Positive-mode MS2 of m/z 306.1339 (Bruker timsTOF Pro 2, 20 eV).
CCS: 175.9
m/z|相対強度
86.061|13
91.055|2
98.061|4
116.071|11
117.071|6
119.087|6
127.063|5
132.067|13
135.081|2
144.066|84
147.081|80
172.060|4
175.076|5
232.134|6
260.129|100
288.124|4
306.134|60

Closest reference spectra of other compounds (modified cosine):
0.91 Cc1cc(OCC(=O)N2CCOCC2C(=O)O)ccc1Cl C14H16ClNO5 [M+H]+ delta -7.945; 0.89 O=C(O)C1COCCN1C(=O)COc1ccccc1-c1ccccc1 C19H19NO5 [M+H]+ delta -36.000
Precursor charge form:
[M+H]+
State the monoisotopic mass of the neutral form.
305.1263
What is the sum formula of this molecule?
C16H19NO5
In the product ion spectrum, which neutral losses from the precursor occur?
CH2O2 (formic acid (or H2O + CO)) to 260.129
Deduced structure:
O=C(O)C1COCCN1C(=O)COc1ccc2c(c1)CCC2
